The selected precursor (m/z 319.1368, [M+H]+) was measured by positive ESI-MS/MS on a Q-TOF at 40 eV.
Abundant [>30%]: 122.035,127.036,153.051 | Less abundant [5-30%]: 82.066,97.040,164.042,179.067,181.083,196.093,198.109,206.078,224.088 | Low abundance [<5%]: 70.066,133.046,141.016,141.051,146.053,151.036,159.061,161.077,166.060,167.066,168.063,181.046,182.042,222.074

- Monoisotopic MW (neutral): 318.1292
- Write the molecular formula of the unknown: C16H16F2N4O
- State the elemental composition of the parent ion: C16H17F2N4O+
- Write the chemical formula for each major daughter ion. 224.088 C12H12F2NO+, 206.078 C12H10F2N+, 196.093 C11H12F2N+, 179.067 C11H9F2+, 164.042 C10H6F2+, 153.051 C9H7F2+, 127.036 C7H5F2+, 122.035 C5H4N3O+
- Which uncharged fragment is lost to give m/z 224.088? C4H5N3
- Structure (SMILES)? O=C(Nc1ccnnc1)N1CCCC(c2ccc(F)c(F)c2)C1
